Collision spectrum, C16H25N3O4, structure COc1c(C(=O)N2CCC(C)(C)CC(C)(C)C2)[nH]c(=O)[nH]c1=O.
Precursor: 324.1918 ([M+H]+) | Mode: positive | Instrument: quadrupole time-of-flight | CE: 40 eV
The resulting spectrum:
m/z:98.012 rel_int:0.057 assignment:C3H2N2O2+
m/z:112.004 rel_int:0.079 assignment:C4H2NO3+
m/z:126.007 rel_int:0.505 assignment:C4H2N2O3+
m/z:141.030 rel_int:0.051 assignment:C5H5N2O3+
m/z:156.176 rel_int:0.232 assignment:C10H22N+
m/z:169.025 rel_int:1.000 assignment:C6H5N2O4+
m/z:186.052 rel_int:0.033 assignment:C6H8N3O4+
m/z:198.052 rel_int:0.056 assignment:C7H8N3O4+
CCS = 176.0
